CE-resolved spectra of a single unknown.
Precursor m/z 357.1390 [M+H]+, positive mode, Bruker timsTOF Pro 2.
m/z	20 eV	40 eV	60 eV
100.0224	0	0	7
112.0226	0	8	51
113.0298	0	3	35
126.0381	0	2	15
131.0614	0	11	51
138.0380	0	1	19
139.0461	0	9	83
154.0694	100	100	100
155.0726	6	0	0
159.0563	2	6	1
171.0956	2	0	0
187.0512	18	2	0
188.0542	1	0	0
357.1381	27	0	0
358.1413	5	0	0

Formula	C18H20N4O2S
Smiles	CCC(C)(NC(=O)Cn1c(=O)cnc2ccccc21)c1nc(C)cs1
Name	N-[2-(4-methyl-1,3-thiazol-2-yl)butan-2-yl]-2-(2-oxo-1,2-dihydroquinoxalin-1-yl)acetamide
